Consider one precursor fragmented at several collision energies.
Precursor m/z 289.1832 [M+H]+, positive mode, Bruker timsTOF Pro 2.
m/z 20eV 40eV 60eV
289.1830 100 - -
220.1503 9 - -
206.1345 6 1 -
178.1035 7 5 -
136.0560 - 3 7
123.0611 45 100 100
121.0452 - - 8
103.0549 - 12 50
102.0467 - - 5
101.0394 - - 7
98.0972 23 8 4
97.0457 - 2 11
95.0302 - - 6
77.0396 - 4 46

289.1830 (C16H22FN4+) is most intense at low collision energy but is overtaken by 123.0611 (C8H8F+) at high collision energy.
{"fragments": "123.0611 C8H8F+; 103.0549 C8H7+; 98.0972 C6H12N+; 97.0457 C6H6F+; 77.0396 C6H5+", "formula": "C16H21FN4", "smiles": "Cc1ccc(F)cc1CN1CCCC(Cn2ccnn2)C1"}
